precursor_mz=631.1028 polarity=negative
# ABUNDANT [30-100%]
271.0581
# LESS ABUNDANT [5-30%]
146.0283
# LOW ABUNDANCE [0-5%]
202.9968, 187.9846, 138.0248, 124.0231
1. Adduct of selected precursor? [2M-H]-
2. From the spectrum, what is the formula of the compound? C12H16N2O4S2
3. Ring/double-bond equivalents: 6
4. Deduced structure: O=C(O)C1CCCN(S(=O)(=O)c2cnc(C3CC3)s2)C1
5. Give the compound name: 1-[(2-cyclopropyl-1,3-thiazol-5-yl)sulfonyl]piperidine-3-carboxylic acid
6. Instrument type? Bruker timsTOF Pro 2
7. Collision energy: 60 eV
8. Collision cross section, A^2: 240.1
